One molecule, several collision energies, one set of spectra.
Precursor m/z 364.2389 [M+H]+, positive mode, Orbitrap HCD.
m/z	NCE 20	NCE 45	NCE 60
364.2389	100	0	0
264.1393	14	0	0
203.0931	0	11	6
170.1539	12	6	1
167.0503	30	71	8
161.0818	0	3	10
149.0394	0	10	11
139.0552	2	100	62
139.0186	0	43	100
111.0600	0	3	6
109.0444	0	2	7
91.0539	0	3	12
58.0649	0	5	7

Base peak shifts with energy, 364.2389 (C20H31FN3O2+) first, then 139.0186 (C7H4FO2+) at the top of the ramp.
Deduce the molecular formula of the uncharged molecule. C20H30FN3O2
Candidate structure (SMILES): CCOc1c(F)cccc1C(=O)N1CCC(CN2CCN(C)CC2)CC1
